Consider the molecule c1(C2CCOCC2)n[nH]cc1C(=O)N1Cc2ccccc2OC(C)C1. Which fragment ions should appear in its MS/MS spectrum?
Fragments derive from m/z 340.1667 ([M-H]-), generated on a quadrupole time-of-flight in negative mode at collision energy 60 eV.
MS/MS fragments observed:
80.051/0.03(C5H6N-)  105.045/0.02(C6H5N2-)  106.040/0.05(C5H4N3-)  106.054/0.29(C6H6N2-)  107.050/0.02(C7H7O-)  119.062/0.04(C7H7N2-)  121.077/1.00(C7H9N2-)  131.048/0.02(C9H7O-)
132.067/0.02  133.039/0.03(C7H5N2O-)  133.078/0.05  146.074/0.04  151.087/0.12(C8H11N2O-)  160.084/0.02  174.067/0.04(C9H8N3O-)  234.128/0.03
Ion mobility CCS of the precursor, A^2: 207.8
